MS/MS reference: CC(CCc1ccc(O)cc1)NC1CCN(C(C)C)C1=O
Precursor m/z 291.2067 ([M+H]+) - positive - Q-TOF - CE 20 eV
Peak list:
INTENSE (> 30 %): 143.1186	291.2071
MODERATE (5–30 %): 72.0808	107.0496	192.1389
FAINT (≤ 5 %): 149.0967
